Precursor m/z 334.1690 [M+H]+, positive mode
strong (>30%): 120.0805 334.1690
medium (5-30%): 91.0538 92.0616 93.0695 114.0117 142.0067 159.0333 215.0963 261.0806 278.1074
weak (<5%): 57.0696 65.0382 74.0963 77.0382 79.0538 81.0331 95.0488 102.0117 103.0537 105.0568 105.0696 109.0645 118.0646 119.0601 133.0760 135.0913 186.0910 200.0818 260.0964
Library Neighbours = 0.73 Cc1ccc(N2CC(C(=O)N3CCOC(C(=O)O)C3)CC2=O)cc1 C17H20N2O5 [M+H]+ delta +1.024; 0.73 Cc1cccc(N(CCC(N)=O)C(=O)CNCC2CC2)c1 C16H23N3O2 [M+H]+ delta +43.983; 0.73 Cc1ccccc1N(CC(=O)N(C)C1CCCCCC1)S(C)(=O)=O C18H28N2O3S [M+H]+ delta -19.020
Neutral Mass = 333.1623
Formula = C16H23N5OS
Precursor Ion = C16H24N5OS+
Fragments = 159.0333 C4H7N4OS+, 120.0805 C8H10N+, 91.0538 C7H7+
Smiles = Cc1ccc(CNn2cnnc2SCC(=O)NC(C)(C)C)cc1
Instrument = Orbitrap ID-X
Collision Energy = stepped or merged NCE 20/30/60
